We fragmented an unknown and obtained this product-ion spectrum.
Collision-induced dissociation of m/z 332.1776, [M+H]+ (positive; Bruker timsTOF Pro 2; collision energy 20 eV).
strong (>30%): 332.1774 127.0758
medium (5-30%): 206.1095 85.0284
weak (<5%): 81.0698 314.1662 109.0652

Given [M+H]+, one obtains M = 332.1776 - 1.0073 = 331.1703 Da.
36 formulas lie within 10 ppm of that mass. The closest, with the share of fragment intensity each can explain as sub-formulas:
C19H26NO2P +0.6 ppm, 100%
C15H23F2N3O3 -1.3 ppm, 100%
C18H22FN3O2 +2.2 ppm, 100%
C10H21N9O4 -4.0 ppm, 100%
C21H21N3O +5.6 ppm, 100%
Same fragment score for C18H22FN3O2 and C10H21N9O4; reported formula C18H22FN3O2 (error +2.2 ppm, RDBE 9).
Fragment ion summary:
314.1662 C18H21FN3O+, loss of water (H2O)
206.1095 C11H13FN3+, loss of C7H10O2
127.0758 C7H11O2+, loss of C11H12FN3
109.0652 C7H9O+, loss of C11H14FN3O
85.0284 C4H5O2+, loss of C14H18FN3
81.0698 C6H9+, loss of C12H14FN3O2
Substructures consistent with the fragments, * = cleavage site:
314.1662 *CCCC(*)CCC(=O)N1CCN(c2ccc(C#N)cc2F)CC1
206.1095 *N1CCN(c2ccc(C#N)cc2F)CC1
127.0758 *C(=O)CCC1CCCO1
Everything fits 3-fluoro-4-{4-[3-(oxolan-2-yl)propanoyl]piperazin-1-yl}benzonitrile, C18H22FN3O2, SMILES N#Cc1ccc(N2CCN(C(=O)CCC3CCCO3)CC2)c(F)c1.
